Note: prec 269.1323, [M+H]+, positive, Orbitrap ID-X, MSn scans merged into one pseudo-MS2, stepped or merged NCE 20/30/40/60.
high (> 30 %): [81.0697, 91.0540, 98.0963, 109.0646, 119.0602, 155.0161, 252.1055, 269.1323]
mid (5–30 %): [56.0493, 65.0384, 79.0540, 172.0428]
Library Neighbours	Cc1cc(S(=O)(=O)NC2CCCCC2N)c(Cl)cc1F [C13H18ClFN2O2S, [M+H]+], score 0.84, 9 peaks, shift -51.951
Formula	C13H20N2O2S
Precursor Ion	C13H21N2O2S+
Fragments	252.1055 C13H18NO2S+; 172.0428 C7H10NO2S+; 155.0161 C7H7O2S+; 98.0963 C6H12N+; 91.0540 C7H7+; 81.0697 C6H9+; 79.0540 C6H7+; 56.0493 C3H6N+
Groups	primary amine, sulfonamide, benzene ring
Smiles	N(C1CCCCC1N)S(=O)(=O)c1ccc(C)cc1
